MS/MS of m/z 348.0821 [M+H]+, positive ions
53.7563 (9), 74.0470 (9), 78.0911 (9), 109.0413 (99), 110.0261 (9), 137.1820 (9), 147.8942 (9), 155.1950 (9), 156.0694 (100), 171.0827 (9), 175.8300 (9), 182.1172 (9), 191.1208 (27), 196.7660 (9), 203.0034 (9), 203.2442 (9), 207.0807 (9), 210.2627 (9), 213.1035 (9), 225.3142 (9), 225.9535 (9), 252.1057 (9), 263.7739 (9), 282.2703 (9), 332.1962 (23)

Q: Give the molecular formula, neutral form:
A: C16H14FN3O3S
Q: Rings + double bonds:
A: 11
Q: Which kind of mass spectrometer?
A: Bruker timsTOF Pro 2
Q: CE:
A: 20/40/60 eV combined
Q: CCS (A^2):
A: 249.1
